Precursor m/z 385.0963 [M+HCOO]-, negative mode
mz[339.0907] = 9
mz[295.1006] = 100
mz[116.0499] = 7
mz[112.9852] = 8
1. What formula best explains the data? C19H17ClN2O2
2. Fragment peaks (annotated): 339.0907 C19H16ClN2O2-, 295.1006 C18H16ClN2-, 116.0499 C8H6N-
3. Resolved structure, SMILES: CCCN1C(=O)C(O)(c2c[nH]c3ccccc23)c2cc(Cl)ccc21
4. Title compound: 5-chloro-1-propyl-3-hydroxy-1,3-dihydro-3,3'-(1'H,2H)-bisindol-2-one
5. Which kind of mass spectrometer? Orbitrap ID-X
6. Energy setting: NCE 20
